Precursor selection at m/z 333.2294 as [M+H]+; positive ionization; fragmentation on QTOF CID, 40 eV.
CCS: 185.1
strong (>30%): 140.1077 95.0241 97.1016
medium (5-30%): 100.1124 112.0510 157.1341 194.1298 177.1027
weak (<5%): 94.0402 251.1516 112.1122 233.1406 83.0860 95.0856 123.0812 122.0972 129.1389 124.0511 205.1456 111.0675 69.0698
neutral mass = 332.2212
precursor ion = C18H29N4O2+
fragments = 140.1077 C8H14NO+, 112.0510 C4H6N3O+, 100.1124 C6H14N+, 97.1016 C7H13+, 95.0241 C4H3N2O+
formula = C18H28N4O2
rdbe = 7
groups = amide, lactam, pyrazole
name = 1-cyclohexyl-N-(4,4-diethyl-2-oxopyrrolidin-3-yl)-1H-pyrazole-3-carboxamide
smiles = CCC1(CC)CNC(=O)C1NC(=O)c1ccn(C2CCCCC2)n1
